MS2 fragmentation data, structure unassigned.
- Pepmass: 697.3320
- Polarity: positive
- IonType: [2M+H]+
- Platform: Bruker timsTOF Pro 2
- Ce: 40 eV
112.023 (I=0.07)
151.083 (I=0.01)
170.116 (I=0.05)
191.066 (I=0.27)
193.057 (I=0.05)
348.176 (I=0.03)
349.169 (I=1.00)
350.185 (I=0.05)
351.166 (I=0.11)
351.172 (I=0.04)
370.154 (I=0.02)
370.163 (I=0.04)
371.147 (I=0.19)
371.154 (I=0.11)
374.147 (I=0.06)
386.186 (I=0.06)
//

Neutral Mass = 348.1620
Precursor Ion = C34H49N8O4S2+
Fragments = 349.169 C17H25N4O2S+, 112.023 C5H6NS+
Formula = C17H24N4O2S
Rdbe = 8
Groups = sulfonamide, benzene ring, piperidine
Smiles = CC(C)c1cccc(S(=O)(=O)N2CCC(c3nncn3C)CC2)c1
